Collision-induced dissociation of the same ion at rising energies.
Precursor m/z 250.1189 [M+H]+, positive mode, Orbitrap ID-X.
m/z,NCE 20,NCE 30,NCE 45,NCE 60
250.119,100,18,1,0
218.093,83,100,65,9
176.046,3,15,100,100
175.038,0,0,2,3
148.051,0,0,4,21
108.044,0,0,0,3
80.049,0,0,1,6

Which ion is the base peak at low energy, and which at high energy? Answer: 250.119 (C12H16N3O3+) and 176.046 (C8H6N3O2+), respectively.
{"fragments": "218.093 C11H12N3O2+, 176.046 C8H6N3O2+, 148.051 C7H6N3O+", "formula": "C12H15N3O3", "class": "Benzimidazoles / 2-benzimidazolylcarbamic acid esters", "smiles": "O(C)C(=O)Nc1nc2ccc(OCCC)cc2[nH]1", "name": "Oxibendazole"}
